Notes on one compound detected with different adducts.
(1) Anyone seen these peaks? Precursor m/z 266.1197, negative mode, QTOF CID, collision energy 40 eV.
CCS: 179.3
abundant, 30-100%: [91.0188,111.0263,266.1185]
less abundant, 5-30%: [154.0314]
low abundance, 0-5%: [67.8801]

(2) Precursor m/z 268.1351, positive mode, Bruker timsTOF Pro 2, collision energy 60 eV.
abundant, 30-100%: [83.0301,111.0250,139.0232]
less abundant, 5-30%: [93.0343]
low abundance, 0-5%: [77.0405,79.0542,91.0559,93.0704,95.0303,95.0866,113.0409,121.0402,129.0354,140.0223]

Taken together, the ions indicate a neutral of 267.1270 from 266.1197 as [M-H]-, 267.1278 from 268.1351 as [M+H]+.
What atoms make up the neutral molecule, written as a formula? C14H18FNO3
For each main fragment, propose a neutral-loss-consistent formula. from the [M+H]+ precursor, 113.0409 C6H6FO+, 111.0250 C6H4FO+, 95.0866 C7H11+, 83.0301 C5H4F+
Structure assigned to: 4-fluoro-3-hydroxy-N-[2-(hydroxymethyl)cyclohexyl]benzamide
Q: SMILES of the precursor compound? O=C(NC1CCCCC1CO)c1ccc(F)c(O)c1
